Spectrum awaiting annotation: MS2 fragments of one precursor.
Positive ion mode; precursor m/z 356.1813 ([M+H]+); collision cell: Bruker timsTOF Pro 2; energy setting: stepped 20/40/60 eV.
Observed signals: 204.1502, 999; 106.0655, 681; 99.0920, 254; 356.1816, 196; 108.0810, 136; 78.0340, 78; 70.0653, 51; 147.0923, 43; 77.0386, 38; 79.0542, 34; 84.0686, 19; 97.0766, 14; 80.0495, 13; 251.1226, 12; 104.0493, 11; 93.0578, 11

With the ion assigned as [M+H]+, the free molecule has mass 356.1813 - 1.0073 = 355.1740.
Exam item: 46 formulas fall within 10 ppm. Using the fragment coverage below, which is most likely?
C16H25N3O6 -0.9 ppm, 100%
C15H20F3N7 +2.2 ppm, 100%
C17H21N7O2 -4.6 ppm, 100%
C12H21N9O4 +6.7 ppm, 100%
No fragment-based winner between C15H20F3N7 and C16H25N3O6; C15H20F3N7 is assigned (+2.2 ppm, RDBE 8).
Reading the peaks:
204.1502 C12H18N3+, loss of C3H3F3N4
147.0923 C9H11N2+, loss of C6H10F3N5
108.0810 C7H10N+, loss of C8H11F3N6
106.0655 C7H8N+, loss of C8H13F3N6
99.0920 C5H11N2+, loss of C10H10F3N5
79.0542 C6H7+, loss of C9H14F3N7
78.0340 C5H4N+, loss of C10H17F3N6
77.0386 C6H5+, loss of C9H16F3N7
70.0653 C4H8N+, loss of C11H13F3N6
Pieces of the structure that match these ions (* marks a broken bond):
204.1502 *CN1CCN(C(C)c2cccnc2)CC1
108.0810 *C(C)c1cccnc1
106.0655 *C(C)c1cccnc1
99.0920 *CN1CCN(*)CC1
The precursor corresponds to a C15H20F3N7 species with structure C1CN(Cc2nnnn2CC(F)(F)F)CCN1C(C)c1cccnc1.
